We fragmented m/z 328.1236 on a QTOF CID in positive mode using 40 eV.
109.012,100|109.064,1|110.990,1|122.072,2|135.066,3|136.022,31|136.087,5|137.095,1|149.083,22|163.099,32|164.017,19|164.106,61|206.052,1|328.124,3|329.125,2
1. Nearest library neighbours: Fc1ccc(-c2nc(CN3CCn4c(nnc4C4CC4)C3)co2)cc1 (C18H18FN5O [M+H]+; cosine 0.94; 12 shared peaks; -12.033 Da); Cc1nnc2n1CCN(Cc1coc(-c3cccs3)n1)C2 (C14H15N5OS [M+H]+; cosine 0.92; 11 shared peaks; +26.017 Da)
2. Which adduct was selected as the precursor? [M+H]+
3. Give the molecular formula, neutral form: C16H17N5OS
4. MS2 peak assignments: 164.017 C8H6NOS+; 163.099 C8H11N4+; 149.083 C7H9N4+; 136.087 C7H10N3+; 136.022 C7H6NS+
5. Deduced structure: c1csc(-c2nc(CN3CCn4c(nnc4C4CC4)C3)co2)c1
6. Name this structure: 4-({3-cyclopropyl-5H,6H,7H,8H-[1,2,4]triazolo[4,3-a]pyrazin-7-yl}methyl)-2-(thiophen-2-yl)-1,3-oxazole
